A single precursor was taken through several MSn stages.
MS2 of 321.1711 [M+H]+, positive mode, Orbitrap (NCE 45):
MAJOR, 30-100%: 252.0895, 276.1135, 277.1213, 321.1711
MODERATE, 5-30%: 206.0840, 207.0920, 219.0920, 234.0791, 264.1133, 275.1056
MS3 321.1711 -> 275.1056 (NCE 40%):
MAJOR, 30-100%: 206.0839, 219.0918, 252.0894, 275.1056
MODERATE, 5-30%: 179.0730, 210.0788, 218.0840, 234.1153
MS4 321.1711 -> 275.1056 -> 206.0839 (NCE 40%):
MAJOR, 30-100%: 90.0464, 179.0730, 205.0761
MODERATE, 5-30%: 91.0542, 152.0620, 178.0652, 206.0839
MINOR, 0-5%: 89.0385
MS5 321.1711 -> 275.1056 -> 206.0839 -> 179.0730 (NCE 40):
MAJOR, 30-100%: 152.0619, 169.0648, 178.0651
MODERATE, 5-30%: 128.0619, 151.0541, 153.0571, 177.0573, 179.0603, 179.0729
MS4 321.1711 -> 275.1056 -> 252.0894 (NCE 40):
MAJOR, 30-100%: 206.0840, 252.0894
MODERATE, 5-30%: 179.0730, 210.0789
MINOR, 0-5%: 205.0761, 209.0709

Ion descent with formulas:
C19H21N4O+ -(C2H8N)-> C17H13N3O+ -(C3H3NO)-> C14H10N2+ -(CHN)-> C13H9N+
What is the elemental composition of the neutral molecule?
C19H20N4O
What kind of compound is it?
Organoheterocyclic compounds > Benzimidazoles > Phenylbenzimidazoles
What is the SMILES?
C1(=O)NCCn2c(-c3ccc(CN(C)C)cc3)nc3cccc1c32
